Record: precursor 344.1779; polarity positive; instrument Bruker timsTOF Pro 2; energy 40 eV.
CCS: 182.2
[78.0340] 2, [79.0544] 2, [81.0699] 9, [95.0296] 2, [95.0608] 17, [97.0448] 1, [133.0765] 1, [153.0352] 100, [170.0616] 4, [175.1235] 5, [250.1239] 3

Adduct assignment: [M+H]+
Formula: C19H22FN3O2
Product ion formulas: 250.1239 C14H17FNO2+; 175.1235 C11H15N2+; 170.0616 C8H9FNO2+; 153.0352 C8H6FO2+; 95.0608 C5H7N2+; 81.0699 C6H9+
Which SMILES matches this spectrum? COc1ccc(F)cc1C(=O)NC1CCC(Nc2ccccn2)CC1
Best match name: 5-fluoro-2-methoxy-N-[(1r,4r)-4-[(pyridin-2-yl)amino]cyclohexyl]benzamide
